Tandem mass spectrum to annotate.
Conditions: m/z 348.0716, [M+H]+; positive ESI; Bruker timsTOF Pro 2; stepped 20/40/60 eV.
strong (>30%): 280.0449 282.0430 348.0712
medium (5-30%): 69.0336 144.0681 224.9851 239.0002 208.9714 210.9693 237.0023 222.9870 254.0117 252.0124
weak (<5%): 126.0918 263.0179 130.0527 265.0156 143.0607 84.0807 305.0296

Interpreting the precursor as [M+H]+ gives M = 348.0716 - 1.0073, i.e. 347.0643 Da.
The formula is C16H18BrN3O (+2.9 ppm, RDBE 9).
Annotated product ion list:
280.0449 C12H15BrN3+, loss of C4H4O
237.0023 C10H10BrN2+, loss of C6H9NO
208.9714 C8H6BrN2+, loss of C8H13NO
144.0681 C9H8N2+, loss of C7H11BrNO
69.0336 C4H5O+, loss of C12H14BrN3
Proposed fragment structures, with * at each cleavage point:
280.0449 *N1CCCN(c2ccc(Br)cc2C#N)CC1
69.0336 *C(=O)C1CC1
Taken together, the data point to N#Cc1cc(Br)ccc1N1CCCN(C(=O)C2CC2)CC1 (C16H18BrN3O).
